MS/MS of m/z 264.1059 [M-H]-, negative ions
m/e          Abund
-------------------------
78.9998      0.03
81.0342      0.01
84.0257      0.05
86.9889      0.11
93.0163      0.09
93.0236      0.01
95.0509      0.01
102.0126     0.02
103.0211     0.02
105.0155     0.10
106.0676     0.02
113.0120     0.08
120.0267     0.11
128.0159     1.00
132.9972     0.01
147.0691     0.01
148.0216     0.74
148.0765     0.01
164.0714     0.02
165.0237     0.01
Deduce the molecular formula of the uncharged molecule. C11H17F2NO4. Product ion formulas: 148.0216 C5H4F2NO2-; 128.0159 C5H3FNO2-; 120.0267 C4H4F2NO-; 113.0120 C4H3NO3-; 105.0155 C4H3F2O-; 93.0163 C3H3F2O-; 86.9889 C3FO2-. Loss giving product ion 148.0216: C6H12O2. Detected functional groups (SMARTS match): ester, amide, alcohol, methoxy. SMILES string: COC(=O)C(C)NC(=O)C(F)(F)C1(O)CCCC1. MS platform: Bruker timsTOF Pro 2. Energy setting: 40 eV. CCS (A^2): 155.8.
